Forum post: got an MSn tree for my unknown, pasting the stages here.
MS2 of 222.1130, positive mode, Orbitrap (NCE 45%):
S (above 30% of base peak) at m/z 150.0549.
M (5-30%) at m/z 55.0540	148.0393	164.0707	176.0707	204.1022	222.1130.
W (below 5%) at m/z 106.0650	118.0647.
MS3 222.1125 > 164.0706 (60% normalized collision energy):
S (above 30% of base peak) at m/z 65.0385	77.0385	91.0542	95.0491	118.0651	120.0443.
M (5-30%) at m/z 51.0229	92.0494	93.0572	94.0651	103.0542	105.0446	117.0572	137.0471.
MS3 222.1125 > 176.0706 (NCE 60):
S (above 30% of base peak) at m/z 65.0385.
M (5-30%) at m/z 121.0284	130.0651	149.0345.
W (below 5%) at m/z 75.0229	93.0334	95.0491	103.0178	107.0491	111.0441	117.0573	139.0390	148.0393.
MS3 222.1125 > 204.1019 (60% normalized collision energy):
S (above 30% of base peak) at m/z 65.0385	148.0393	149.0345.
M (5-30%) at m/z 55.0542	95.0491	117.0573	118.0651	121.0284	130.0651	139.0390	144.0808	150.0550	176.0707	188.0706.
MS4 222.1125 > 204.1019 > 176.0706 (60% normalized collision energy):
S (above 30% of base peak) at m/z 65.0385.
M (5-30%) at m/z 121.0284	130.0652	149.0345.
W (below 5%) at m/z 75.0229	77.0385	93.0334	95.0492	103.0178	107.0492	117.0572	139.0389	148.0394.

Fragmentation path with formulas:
C12H16NO3+ -(C3H6O)-> C9H10NO2+
C12H16NO3+ -(C2H6O)-> C10H10NO2+
C12H16NO3+ -(H2O)-> C12H14NO2+ -(C2H4)-> C10H10NO2+
{"adduct": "[M+H]+", "formula": "C12H15NO3", "name": "4-(4-hydroxypiperidin-1-yl)benzoic acid", "smiles": "O=C(O)c1ccc(N2CCC(O)CC2)cc1"}
